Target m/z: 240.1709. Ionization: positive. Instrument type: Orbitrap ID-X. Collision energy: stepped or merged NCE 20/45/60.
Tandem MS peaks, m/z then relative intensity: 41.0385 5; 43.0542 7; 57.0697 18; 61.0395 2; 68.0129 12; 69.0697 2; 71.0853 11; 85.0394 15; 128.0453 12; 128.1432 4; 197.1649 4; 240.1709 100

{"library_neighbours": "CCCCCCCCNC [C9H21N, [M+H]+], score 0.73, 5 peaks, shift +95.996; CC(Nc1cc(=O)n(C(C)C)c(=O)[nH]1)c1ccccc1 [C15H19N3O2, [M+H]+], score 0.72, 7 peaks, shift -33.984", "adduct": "[M+H]+", "formula": "C12H21N3O2", "diagnostic_ions": "57.0697 = butyl cation", "smiles": "CCCCCCCCNc1cc(=O)[nH]c(=O)[nH]1"}
